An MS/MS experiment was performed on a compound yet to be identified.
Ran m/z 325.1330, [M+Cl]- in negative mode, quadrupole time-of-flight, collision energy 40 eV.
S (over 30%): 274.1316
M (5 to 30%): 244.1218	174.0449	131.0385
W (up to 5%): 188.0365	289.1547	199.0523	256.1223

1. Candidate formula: C16H22N2O3
2. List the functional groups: amide; alcohol; methoxy; benzene ring; indole
3. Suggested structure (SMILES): CCCC(C)(CO)NC(=O)c1cc2cc(OC)ccc2[nH]1
